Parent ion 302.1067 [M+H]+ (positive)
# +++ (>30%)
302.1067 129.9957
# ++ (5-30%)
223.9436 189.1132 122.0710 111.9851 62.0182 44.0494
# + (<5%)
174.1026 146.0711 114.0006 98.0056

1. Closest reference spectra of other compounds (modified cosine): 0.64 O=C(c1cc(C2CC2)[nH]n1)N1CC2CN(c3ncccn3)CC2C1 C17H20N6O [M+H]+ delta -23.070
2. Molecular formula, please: C14H15N5OS
3. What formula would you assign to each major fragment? 189.1132 C10H13N4+, 122.0710 C6H8N3+, 114.0006 C4H4NOS+, 111.9851 C4H2NOS+, 44.0494 C2H6N+
4. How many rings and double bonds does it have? 10
5. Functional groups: amide, pyrrolidine, thiazole
6. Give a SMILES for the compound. O=C(c1cscn1)N1CC2CN(c3cnccn3)CC2C1
7. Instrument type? Orbitrap ID-X
8. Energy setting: merged NCE 20/45/60
